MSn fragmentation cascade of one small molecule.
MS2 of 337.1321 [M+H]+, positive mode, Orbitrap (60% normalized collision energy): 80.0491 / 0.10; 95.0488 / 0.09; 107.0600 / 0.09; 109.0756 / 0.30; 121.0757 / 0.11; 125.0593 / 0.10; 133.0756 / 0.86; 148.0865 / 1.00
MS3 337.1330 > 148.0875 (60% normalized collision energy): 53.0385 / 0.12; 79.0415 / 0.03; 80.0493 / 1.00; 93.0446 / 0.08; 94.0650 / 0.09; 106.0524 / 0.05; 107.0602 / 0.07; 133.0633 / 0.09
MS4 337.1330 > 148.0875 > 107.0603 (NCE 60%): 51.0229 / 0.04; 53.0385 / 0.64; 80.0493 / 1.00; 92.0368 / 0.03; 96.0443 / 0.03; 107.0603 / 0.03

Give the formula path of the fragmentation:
C15H21N4O3S+ -(C7H11NO3S)-> C8H10N3+ -(C2H3N)-> C6H7N2+
Question: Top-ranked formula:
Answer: C15H20N4O3S
Question: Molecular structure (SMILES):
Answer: COc1cccc(S(=O)(=O)N2CC(N)C(c3cn(C)cn3)C2)c1
